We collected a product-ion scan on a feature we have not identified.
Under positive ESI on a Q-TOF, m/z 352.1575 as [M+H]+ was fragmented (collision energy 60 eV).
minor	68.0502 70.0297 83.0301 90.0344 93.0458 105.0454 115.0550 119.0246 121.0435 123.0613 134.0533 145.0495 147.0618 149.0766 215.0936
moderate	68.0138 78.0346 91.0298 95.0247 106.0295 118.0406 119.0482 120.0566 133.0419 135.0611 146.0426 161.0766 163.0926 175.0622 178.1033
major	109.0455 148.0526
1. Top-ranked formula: C19H18FN5O
2. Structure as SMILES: O=C(c1ccc(-n2cncn2)nc1)N1CCC(Cc2ccc(F)cc2)C1
